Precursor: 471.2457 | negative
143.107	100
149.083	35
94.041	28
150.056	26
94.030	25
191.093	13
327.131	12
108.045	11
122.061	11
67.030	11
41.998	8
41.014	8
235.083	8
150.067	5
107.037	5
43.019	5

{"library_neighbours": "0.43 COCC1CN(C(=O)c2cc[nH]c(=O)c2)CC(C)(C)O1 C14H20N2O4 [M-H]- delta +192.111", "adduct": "[M-H]-", "candidate_formulas": "C21H36N4O8 (-0.7 ppm), C14H33FN10O7 (+2.6 ppm), C25H36N4O3S (+4.6 ppm); 75 CHNOPSFCl formulas within 5 ppm", "formula": "C21H36N4O8", "precursor_ion": "C21H35N4O8-", "fragments": "327.131 C13H19N4O6-; 150.056 C8H8NO2-; 149.083 C7H9N4-; 143.107 C8H15O2-; 94.041 C4H4N3-", "diagnostic_ions": "143.107 = fatty acyl carboxylate 8:0, 41.998 = cyanate", "class": "Fatty Acyls / Fatty acid esters", "groups": "carboxylic acid; ester; amide; alcohol; methoxy; guanidine", "smiles": "CCCCCCCC(=O)OCC(O)C(OC)C1OC(C(=O)O)=CC(N=C(N)N)C1NC(C)=O", "name": "Laninamivir octanoate", "instrument": "Orbitrap ID-X, MSn scans merged into one pseudo-MS2", "collision_energy": "NCE 20/30/40/60 merged"}
